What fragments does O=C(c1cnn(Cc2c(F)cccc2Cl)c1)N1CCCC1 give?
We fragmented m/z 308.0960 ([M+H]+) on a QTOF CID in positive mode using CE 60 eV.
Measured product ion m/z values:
+++ [> 30 %]: 143.006 [C7H5ClF+]
++ [5–30 %]: 107.030 [C7H4F+] / 108.037 [C7H5F+]
+ [≤ 5 %]: 116.991
Collision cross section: 168.5
